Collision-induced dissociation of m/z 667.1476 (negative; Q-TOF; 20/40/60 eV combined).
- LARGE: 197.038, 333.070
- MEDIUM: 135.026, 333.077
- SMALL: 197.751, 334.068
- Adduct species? [2M-H]-
- What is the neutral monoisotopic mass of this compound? 334.0787
- Top-ranked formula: C16H15FN2O3S
